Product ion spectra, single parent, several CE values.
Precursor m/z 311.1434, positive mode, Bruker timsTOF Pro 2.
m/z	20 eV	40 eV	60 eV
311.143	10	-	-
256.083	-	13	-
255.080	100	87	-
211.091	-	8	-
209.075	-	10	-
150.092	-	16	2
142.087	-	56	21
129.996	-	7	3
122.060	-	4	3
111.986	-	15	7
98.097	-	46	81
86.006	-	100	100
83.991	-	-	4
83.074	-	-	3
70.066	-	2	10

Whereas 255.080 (C11H15N2O3S+) is the most intense fragment under gentle conditions, 86.006 (C3H4NS+) prevails under harsh ones.
Adduct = [M+H]+
Fragments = 255.080 C11H15N2O3S+; 150.092 C9H12NO+; 142.087 C7H12NO2+; 111.986 C4H2NOS+; 98.097 C6H12N+; 86.006 C3H4NS+
Formula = C15H22N2O3S
Smiles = CC1CCCN(C(=O)c2cncs2)C1C(=O)OC(C)(C)C
Name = tert-butyl 3-methyl-1-(1,3-thiazole-5-carbonyl)piperidine-2-carboxylate
